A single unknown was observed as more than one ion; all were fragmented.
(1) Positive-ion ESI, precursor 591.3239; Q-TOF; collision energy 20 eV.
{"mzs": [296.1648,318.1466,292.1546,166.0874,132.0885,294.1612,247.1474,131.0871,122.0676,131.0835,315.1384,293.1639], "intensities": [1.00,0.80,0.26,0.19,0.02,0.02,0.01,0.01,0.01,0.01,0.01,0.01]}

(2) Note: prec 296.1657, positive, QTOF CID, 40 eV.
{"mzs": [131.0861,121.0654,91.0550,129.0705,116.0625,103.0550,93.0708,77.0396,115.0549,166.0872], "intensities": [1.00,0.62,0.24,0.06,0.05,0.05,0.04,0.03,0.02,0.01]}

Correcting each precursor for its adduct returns 295.1583 from 591.3239 as [2M+H]+; 295.1584 from 296.1657 as [M+H]+.
{"formula": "C19H21NO2", "fragments": "from the [2M+H]+ precursor, 296.1648 C19H22NO2+; 166.0874 C9H12NO2+", "smiles": "CC(C(=O)NC1CCCc2ccccc21)c1cccc(O)c1"}
